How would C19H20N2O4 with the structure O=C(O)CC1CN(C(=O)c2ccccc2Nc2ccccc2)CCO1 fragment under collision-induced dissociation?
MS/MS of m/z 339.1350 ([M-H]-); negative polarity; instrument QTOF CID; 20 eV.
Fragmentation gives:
strong (>30%): 212.0717
medium (5-30%): 339.1353 168.0818 295.1457 255.1139
weak (<5%): 176.0719
